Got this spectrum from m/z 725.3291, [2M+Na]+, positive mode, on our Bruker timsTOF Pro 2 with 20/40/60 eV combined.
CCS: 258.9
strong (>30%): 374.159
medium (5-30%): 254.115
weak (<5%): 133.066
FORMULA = C19H21N5O2
FRAGMENTS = 374.159 C19H21N5NaO2+, 254.115 C14H17NNaO2+
SMILES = c1cc(CN2CC(OC)CC2c2nnc3cnccn23)cc2c1OCC2
